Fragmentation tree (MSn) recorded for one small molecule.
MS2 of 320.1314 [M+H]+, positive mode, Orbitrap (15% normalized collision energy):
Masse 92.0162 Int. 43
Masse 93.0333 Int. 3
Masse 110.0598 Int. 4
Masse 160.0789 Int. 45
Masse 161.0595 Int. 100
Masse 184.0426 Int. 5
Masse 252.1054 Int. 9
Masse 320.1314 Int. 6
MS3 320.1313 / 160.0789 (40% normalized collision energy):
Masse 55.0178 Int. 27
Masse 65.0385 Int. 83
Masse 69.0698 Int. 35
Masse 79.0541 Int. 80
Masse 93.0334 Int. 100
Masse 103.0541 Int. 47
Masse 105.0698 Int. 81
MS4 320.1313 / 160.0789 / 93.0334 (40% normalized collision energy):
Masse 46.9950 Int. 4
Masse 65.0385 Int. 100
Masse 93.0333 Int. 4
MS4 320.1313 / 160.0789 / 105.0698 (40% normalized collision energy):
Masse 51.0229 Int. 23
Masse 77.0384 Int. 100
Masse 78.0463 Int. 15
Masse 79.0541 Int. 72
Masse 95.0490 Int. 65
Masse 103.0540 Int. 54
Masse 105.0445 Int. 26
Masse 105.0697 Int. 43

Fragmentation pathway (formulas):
C17H22NO3S+, minus C10H8O2 gives C7H14NOS+, minus CH9NS gives C6H5O+
{"formula": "C17H21NO3S", "smiles": "O=C(CSC1CCCC1)NCC(c1ccco1)c1ccco1"}
